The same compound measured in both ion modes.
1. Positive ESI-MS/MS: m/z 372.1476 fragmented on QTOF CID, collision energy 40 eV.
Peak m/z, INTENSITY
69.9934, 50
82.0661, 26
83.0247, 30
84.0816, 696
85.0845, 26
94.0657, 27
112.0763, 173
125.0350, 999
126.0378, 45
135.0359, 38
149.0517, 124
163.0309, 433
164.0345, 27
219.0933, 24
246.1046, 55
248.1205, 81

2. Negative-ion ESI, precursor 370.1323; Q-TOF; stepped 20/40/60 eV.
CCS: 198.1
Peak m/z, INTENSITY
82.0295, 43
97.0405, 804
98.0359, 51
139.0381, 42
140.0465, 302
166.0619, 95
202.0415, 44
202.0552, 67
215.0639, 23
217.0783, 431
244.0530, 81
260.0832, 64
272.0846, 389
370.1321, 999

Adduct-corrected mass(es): 371.1403 from 372.1476 as [M+H]+, 371.1396 from 370.1323 as [M-H]-.
FORMULA	C18H18FN5O3
FRAGMENTS	from the [M-H]- precursor, 272.0846 C14H11FN3O2-; 217.0783 C12H10FN2O-; 166.0619 C7H8N3O2-; 140.0465 C5H6N3O2-; 97.0405 C4H5N2O-
NAME	3-[3-(4-fluorophenyl)-1,2,4-oxadiazol-5-yl]-N-(5-methyl-1,2-oxazol-3-yl)piperidine-1-carboxamide
SMILES	Cc1cc(NC(=O)N2CCCC(c3nc(-c4ccc(F)cc4)no3)C2)no1
